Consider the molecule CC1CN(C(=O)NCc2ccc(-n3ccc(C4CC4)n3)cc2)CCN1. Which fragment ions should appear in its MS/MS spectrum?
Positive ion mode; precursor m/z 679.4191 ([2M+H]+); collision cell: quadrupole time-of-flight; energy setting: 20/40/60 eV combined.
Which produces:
101.1078 (100, C5H13N2+), 197.1077 (35, C13H13N2+), 212.0947 (7), 340.2137 (44, C19H26N5O+)
